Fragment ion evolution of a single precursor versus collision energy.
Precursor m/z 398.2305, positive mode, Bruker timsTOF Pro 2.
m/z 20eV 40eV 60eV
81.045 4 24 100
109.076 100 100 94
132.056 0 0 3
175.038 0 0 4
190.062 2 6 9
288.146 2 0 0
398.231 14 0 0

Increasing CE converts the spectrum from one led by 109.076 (C6H9N2+) to one led by 81.045 (C4H5N2+).
adduct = [M+H]+
fragments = 109.076 C6H9N2+; 81.045 C4H5N2+
formula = C20H27N7O2
smiles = CCn1cc(CN2CCCN(C(=O)c3cnc4c(cnn4C)c3OC)CC2)cn1
name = 1-[(1-ethyl-1H-pyrazol-4-yl)methyl]-4-{4-methoxy-1-methyl-1H-pyrazolo[3,4-b]pyridine-5-carbonyl}-1,4-diazepane
